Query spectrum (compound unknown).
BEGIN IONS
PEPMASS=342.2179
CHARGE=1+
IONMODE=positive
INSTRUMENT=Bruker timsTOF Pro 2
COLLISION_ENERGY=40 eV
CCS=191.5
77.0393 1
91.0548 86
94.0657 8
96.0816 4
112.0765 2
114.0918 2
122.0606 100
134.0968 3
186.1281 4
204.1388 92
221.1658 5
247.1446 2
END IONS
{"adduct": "[M+H]+", "neutral_mass": "341.2103", "precursor_ion": "C20H28N3O2+", "fragments": "221.1658 C13H21N2O+, 204.1388 C13H18NO+, 186.1281 C13H16N+, 134.0968 C9H12N+, 122.0606 C7H8NO+, 96.0816 C6H10N+, 94.0657 C6H8N+, 91.0548 C7H7+", "diagnostic_ions": "91.0548 = benzyl/tropylium", "formula": "C20H27N3O2", "rdbe": "9", "groups": "amide; alcohol; tertiary amine; benzene ring; piperidine", "smiles": "Cc1cc(C)c(C(=O)NC2CN(Cc3ccccc3)CCC2CO)[nH]1"}
